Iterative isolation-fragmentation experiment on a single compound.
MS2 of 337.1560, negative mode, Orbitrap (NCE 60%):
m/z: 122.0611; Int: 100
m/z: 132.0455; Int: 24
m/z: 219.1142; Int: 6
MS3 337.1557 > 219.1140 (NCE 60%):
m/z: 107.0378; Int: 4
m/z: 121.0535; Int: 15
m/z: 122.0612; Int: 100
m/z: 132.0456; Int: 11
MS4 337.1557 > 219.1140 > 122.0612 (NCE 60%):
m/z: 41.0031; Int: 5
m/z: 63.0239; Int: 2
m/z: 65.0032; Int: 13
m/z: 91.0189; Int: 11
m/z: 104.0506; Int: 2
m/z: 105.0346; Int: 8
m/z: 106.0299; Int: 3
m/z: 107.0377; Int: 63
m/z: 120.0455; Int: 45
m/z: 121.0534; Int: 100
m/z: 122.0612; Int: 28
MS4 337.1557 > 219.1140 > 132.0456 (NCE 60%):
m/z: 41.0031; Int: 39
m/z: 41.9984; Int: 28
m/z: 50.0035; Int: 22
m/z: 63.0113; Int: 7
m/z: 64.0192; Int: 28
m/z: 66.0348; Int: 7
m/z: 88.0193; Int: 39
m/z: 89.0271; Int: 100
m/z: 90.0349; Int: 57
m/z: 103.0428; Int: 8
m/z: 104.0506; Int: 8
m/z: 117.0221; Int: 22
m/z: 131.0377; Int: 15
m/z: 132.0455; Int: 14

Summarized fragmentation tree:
C20H21N2O3- -(C8H6O)-> C12H15N2O2- -(C5H7NO)-> C7H8NO-
C20H21N2O3- -(C8H6O)-> C12H15N2O2- -(C4H9NO)-> C8H6NO-
{"adduct": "[M-H]-", "formula": "C20H22N2O3", "smiles": "Cc1ccc(NC(=O)C2CCCN2C(=O)Cc2ccccc2)c(O)c1"}
